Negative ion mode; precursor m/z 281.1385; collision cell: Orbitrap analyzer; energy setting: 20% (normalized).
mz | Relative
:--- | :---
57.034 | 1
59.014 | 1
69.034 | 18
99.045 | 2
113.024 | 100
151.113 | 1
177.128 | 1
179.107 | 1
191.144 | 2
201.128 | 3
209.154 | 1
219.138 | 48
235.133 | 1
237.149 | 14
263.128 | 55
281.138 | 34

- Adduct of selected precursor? [M-H]-
- Top-ranked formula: C15H22O5
- Characteristic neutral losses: H2O (water) to 263.128, CO2 (carbon dioxide) to 237.149
- Class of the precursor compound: Lipids and lipid-like molecules > Prenol lipids > Terpene lactones
- Report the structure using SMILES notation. CC1(C)CC2C(O)C3=C(CC(C)(O)C2C1)C(=O)OC3O
- Name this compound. Lactarolide a
- source_family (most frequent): Russulaceae
